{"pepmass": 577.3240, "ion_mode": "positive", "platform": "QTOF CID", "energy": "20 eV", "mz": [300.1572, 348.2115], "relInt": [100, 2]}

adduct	[2M+Na]+
formula	C16H23NO3
